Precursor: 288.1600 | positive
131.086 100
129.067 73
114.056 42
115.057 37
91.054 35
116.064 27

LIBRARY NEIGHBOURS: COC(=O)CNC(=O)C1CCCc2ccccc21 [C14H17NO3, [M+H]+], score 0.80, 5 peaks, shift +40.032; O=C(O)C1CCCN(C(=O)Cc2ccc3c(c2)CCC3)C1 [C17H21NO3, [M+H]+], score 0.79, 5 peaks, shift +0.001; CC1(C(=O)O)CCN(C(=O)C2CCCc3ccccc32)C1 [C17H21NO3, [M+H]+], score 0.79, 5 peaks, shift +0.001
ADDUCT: [M+H]+
FORMULA: C17H21NO3
RDBE: 8
SMILES: Cc1cccc(C2(C(=O)N3CCCC3CC(=O)O)CC2)c1
INSTRUMENT: Bruker timsTOF Pro 2
COLLISION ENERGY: 40 eV
CCS: 165.3
